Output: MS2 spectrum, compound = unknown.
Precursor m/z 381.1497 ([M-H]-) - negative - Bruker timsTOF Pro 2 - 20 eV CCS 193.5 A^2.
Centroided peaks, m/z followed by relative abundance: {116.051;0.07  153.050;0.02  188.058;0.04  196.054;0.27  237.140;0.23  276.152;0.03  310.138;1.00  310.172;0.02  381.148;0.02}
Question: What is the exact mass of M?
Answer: 382.1576
Question: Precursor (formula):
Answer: C19H21N6OS-
Question: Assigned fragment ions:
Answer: 196.054 C8H10N3OS-
Question: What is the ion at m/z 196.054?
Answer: C8H10N3OS-
Question: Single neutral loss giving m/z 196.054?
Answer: C11H11N3
Question: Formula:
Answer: C19H22N6OS
Question: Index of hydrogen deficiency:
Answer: 12
Question: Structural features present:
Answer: urea; benzene ring; thiazole
Question: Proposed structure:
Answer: c1csc(C(NC(=O)NC(C)(C)c2cn(-c3ccccc3)nn2)C2CC2)n1
Question: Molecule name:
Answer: 3-[cyclopropyl(1,3-thiazol-2-yl)methyl]-1-[2-(1-phenyl-1H-1,2,3-triazol-4-yl)propan-2-yl]urea
